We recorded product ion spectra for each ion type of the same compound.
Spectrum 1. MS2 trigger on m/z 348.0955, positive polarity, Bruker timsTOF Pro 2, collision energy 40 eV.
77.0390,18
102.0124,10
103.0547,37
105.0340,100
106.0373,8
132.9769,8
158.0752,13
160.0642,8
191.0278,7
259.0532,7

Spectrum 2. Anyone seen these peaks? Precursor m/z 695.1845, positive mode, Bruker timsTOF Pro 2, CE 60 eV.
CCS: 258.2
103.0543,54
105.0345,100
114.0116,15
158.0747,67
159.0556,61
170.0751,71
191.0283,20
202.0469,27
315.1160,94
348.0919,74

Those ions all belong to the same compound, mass 347.0882 from 348.0955 as [M+H]+, 347.0886 from 695.1845 as [2M+H]+.
formula	C15H17N5OS2
fragments	from the [2M+H]+ precursor, 202.0469 C7H12N3S2+, 191.0283 C9H7N2OS+, 159.0556 C9H7N2O+, 158.0747 C6H12N3S+, 114.0116 C3H4N3S+
smiles	o1c(CSc2nnc(NCC(C)C)s2)nnc1-c1ccccc1
name	N-(2-methylpropyl)-5-{[(5-phenyl-1,3,4-oxadiazol-2-yl)methyl]sulfanyl}-1,3,4-thiadiazol-2-amine
